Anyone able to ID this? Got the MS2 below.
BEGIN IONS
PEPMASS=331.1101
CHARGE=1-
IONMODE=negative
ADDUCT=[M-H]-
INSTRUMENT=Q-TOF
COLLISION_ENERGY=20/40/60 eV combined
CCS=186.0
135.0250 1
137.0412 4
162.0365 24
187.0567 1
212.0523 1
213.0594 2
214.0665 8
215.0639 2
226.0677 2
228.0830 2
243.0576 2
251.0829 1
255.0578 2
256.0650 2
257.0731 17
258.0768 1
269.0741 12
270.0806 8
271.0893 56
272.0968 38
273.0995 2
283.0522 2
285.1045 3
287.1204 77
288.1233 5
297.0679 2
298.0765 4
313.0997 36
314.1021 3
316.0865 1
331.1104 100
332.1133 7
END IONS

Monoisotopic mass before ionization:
332.1172
Formula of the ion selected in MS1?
C17H16FN2O4-
Major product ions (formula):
313.0997 C17H14FN2O3-; 287.1204 C16H16FN2O2-; 272.0968 C15H13FN2O2-; 271.0893 C15H12FN2O2-; 257.0731 C14H10FN2O2-
What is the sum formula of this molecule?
C17H17FN2O4
double_bond_equivalents:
10
Structure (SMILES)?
COc1ccc(C=Cc2nc(C)c(CCC(=O)O)c(=O)[nH]2)cc1F
